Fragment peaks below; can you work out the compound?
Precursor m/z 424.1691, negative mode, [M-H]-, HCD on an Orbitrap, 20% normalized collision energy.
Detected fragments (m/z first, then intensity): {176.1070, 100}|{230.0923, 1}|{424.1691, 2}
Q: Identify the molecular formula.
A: C23H27N3O3S
Q: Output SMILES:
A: C1COCCN1C(=O)c1ccccc1NC(=S)NC(=O)c1ccc(C(C)(C)C)cc1
